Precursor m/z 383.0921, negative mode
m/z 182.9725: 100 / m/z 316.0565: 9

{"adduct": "[M-H]-", "neutral_mass": "384.0989", "formula": "C19H17ClN4O3", "smiles": "O(C)c1cc(NC(=O)c2cccc(Nc3ncccn3)c2)c(OC)cc1Cl", "instrument": "Bruker timsTOF Pro 2", "collision_energy": "60 eV", "ccs": "220.6"}
